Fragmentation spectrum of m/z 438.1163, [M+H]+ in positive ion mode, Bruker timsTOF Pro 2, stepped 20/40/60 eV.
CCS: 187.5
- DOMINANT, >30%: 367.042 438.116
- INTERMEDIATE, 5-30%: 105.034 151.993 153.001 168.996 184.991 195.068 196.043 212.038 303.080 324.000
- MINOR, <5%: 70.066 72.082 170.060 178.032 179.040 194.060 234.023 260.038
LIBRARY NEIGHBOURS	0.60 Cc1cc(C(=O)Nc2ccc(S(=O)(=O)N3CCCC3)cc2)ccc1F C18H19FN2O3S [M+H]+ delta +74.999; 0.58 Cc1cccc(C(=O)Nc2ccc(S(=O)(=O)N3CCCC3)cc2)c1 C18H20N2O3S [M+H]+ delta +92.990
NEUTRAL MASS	437.1079
FORMULA	C19H23N3O5S2
PRECURSOR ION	C19H24N3O5S2+
FRAGMENTS	367.042 C15H15N2O5S2+; 303.080 C15H15N2O3S+; 212.038 C9H10NO3S+
DIAGNOSTIC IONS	105.034 = benzoyl; 70.066 = pyrrolinium (proline/pyrrolidine immonium)
NAME	3-(dimethylsulfamoyl)-N-[4-(pyrrolidine-1-sulfonyl)phenyl]benzamide
SMILES	CN(C)S(=O)(=O)c1cccc(C(=O)Nc2ccc(S(=O)(=O)N3CCCC3)cc2)c1
